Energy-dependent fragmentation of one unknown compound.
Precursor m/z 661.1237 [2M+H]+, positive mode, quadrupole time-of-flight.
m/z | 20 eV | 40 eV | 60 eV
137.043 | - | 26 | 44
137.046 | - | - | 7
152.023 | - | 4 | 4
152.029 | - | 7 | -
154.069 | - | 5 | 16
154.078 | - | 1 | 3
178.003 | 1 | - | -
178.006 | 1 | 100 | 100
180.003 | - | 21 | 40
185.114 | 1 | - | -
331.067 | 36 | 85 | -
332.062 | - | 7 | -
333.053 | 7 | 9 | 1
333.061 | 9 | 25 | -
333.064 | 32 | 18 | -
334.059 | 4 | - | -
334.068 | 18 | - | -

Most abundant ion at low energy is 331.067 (C17H16ClN2OS+); at high energy it is 178.006 (C9H5ClNO+).
Assigned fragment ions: 331.067 C17H16ClN2OS+, 178.006 C9H5ClNO+, 154.069 C8H12NS+, 137.043 C8H9S+
Based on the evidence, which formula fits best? C17H15ClN2OS
Q: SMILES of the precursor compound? O=C(c1[nH]c2ccccc2c1Cl)N1CC(Cc2ccsc2)C1
